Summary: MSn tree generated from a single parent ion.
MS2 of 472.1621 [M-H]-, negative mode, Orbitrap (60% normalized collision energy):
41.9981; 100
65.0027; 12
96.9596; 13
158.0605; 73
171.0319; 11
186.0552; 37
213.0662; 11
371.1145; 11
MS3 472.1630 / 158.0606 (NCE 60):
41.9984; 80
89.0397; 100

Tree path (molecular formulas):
C25H22N5O5-, minus C15H14N4O4 gives C10H8NO-
formula	C25H23N5O5
smiles	Cc1cc(-c2cc(C(=O)NCc3cccc(C4(C)NC(=O)NC4=O)c3)c3c(C)noc3n2)c(C)o1
